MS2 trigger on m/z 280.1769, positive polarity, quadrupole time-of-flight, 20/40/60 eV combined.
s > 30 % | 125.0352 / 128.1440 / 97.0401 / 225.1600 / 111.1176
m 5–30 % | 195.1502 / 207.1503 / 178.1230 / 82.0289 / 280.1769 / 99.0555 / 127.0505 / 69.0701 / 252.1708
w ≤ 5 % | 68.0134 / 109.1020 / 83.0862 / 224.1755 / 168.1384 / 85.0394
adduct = [M+H]+
formula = C13H21N5O2
smiles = NC(=O)Cn1cc(C(=O)NCCC2CCCCC2)nn1
name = 1-(carbamoylmethyl)-N-(2-cyclohexylethyl)-1H-1,2,3-triazole-4-carboxamide
